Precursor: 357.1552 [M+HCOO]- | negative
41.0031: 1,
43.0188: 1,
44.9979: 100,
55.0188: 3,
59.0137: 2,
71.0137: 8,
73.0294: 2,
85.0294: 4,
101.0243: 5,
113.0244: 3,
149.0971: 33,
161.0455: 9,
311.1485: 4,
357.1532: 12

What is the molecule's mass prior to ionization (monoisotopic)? 312.1573. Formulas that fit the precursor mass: C16H24O6 (-0.9 ppm), C12H21ClN8 (-2.5 ppm), C15H19F3N4 (+2.6 ppm), C13H25FO7 (-4.6 ppm); 16 CHNOPSFCl formulas within 5 ppm. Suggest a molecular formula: C16H24O6. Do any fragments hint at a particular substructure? 113.0244 = hexuronic-acid or hexose ring fragment. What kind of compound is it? Lipids and lipid-like molecules > Prenol lipids > Terpene glycosides. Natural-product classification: Terpenoids / Monoterpenoids / Menthane monoterpenoids. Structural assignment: Cc1ccc(C(C)C)c(OC2OC(CO)C(O)C(O)C2O)c1. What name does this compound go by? Thymol beta-D-glucopyranoside. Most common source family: Asteraceae. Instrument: Orbitrap ID-X, MSn scans merged into one pseudo-MS2. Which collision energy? NCE 15/20/40/60 merged.
